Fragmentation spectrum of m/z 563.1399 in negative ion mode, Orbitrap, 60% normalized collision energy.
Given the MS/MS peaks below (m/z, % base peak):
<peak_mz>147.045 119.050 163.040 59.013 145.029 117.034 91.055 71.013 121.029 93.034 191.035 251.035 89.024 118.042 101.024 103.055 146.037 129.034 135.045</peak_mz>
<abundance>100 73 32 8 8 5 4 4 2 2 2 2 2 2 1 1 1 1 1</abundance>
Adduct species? [M+HCOO]-
Molecular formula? C25H26O12
Structural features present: ester; lactone; phenol; alcohol; glycoside; benzene ring
Which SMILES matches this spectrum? O=C(C=Cc1ccc(O)cc1)OCC1=CC2OC(=O)C3=COC(OC4OC(CO)C(O)C(O)C4O)C1C32
Assigned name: 10-O-Coumaroyl-10-O-deacetylasperuloside
Taxa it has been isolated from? Daphniphyllum himalense, Daphniphyllum himalaense and 1 more
